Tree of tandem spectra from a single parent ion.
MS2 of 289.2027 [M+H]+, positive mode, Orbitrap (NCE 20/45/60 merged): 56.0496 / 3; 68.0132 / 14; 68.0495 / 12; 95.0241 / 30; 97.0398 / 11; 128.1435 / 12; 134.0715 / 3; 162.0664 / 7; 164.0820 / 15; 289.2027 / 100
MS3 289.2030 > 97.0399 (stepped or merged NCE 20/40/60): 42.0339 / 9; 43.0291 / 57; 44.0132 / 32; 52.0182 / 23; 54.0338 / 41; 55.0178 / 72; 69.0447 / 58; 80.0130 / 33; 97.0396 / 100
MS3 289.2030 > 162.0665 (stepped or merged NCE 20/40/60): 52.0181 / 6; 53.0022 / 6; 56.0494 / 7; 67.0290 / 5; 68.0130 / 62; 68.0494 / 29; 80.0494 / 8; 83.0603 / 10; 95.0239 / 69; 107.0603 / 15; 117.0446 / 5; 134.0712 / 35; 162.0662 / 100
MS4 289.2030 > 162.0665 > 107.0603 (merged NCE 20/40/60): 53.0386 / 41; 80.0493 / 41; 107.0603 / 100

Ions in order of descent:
C16H25N4O+ -(C8H17N)-> C8H8N3O+ -(C2HNO)-> C6H7N2+
Which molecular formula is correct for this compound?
C16H24N4O
Any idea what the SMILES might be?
CCC1(C)CCN(C(=O)c2cnc(C3CC3)nc2N)CC1
